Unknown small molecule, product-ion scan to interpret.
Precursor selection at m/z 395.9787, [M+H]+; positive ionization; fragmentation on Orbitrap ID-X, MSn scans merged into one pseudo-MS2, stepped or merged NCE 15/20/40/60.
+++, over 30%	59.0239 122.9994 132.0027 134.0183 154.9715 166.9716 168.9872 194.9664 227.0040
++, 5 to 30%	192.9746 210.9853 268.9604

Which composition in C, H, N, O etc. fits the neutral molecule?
C16H11Cl2N3OS2
Compound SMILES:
O=C(NNC(=S)Nc1ccc(Cl)cc1)c1sc2ccccc2c1Cl
